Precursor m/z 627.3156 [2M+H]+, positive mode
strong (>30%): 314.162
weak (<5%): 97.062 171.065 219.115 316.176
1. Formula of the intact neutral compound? C16H19N5O2
2. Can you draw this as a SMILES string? O=C(c1cc(C2CC2)no1)N1CCC(Nc2cccnn2)CC1
3. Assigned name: N-[1-(3-cyclopropyl-1,2-oxazole-5-carbonyl)piperidin-4-yl]pyridazin-3-amine
4. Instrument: Bruker timsTOF Pro 2
5. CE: 40 eV
6. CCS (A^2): 241.1
